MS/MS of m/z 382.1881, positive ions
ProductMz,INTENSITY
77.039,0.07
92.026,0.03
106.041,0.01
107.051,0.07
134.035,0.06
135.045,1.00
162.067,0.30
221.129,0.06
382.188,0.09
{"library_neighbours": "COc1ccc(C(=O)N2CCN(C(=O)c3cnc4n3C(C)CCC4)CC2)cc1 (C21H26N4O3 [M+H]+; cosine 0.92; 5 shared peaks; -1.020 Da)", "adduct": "[M+H]+", "candidate_formulas": "C19H31Cl2F2N (+1.7 ppm), C20H23N5O3 (+1.9 ppm), C16H28FNO8 (+2.4 ppm), C10H24ClF4N9 (+7.6 ppm), C14H28ClN5O5 (+7.7 ppm); 59 CHNOPSFCl formulas within 10 ppm", "formula": "C20H23N5O3", "rdbe": "12", "smiles": "c1(NC(=O)N2CCN(C(=O)c3ccc(OC)cc3)CC2)cnc(C2CC2)nc1", "name": "N-(2-cyclopropylpyrimidin-5-yl)-4-(4-methoxybenzoyl)piperazine-1-carboxamide", "instrument": "Bruker timsTOF Pro 2", "collision_energy": "stepped 20/40/60 eV", "ccs": "195.3"}
